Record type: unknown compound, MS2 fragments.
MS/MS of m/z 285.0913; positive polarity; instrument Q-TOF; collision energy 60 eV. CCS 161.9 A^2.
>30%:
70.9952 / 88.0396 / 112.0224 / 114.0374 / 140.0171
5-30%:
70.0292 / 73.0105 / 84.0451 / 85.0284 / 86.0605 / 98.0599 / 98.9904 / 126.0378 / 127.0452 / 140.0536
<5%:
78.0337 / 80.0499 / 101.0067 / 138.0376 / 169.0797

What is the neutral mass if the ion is [M+H]+? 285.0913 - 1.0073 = 284.0840 Da.
We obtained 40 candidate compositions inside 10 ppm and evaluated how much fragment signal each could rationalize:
C12H16N2O4S +3.3 ppm, 100%
C10H13FN6OS -5.4 ppm, 100%
C7H14F2N6O2S -9.4 ppm, 100%
Rather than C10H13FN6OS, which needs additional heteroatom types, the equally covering C12H16N2O4S is selected (+3.3 ppm, RDBE 6).
Main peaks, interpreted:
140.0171 C6H6NOS+, loss of C6H11NO3
114.0374 C5H8NS+, loss of C7H9NO4
112.0224 C5H6NS+, loss of C7H11NO4
88.0396 C3H6NO2+, loss of C9H11NO2S
84.0451 C4H6NO+, loss of C8H11NO3S
With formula C12H16N2O4S, the structure that explains the spectrum is Cc1nc(C)c(C(=O)N2CCOC(CC(=O)O)C2)s1.
